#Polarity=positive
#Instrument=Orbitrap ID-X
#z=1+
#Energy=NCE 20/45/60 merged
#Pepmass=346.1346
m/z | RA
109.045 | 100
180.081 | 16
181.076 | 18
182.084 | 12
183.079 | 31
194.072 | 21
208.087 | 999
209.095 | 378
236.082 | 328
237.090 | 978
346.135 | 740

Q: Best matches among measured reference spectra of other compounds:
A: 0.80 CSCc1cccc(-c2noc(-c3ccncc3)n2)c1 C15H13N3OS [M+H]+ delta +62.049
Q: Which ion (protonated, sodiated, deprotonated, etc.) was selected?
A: [M+H]+
Q: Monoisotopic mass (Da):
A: 345.1277
Q: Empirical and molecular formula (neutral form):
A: C21H16FN3O
Q: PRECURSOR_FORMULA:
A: C21H17FN3O+
Q: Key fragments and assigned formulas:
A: 237.090 C14H11N3O+, 236.082 C14H10N3O+, 208.087 C13H10N3+, 109.045 C7H6F+
Q: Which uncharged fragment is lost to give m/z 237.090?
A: C7H6F
Q: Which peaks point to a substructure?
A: 109.045 = fluorobenzyl
Q: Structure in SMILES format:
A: Fc1ccc(COc2cccc(-c3[nH]ncc3-c3ccncc3)c2)cc1
Q: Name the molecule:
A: LolCDE-IN-1
